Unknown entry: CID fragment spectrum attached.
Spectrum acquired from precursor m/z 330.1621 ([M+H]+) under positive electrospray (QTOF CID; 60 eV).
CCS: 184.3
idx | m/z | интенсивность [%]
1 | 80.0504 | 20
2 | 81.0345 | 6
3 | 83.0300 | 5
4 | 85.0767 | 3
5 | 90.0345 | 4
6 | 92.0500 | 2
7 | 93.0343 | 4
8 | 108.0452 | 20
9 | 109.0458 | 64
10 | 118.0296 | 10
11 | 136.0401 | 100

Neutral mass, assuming [M+H]+: 330.1621 - 1.0073 = 329.1548 Da.
Taking C18H20FN3O2 from the 42 candidates at 10 ppm (+2.6 ppm error, RDBE 10).
Product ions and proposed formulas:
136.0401 C7H6NO2+, loss of C11H15FN2
109.0458 C7H6F+, loss of C11H15N3O2; fluorobenzyl
85.0767 C4H9N2+, loss of C14H12FNO2
Cleavage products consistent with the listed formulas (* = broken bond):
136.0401 *C(=O)c1c[nH]c(=O)cc1C
109.0458 *Cc1cccc(F)c1
85.0767 *N1CCN(*)CC1
These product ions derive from Cc1cc(=O)[nH]cc1C(=O)N1CCN(Cc2cccc(F)c2)CC1, molecular formula C18H20FN3O2.
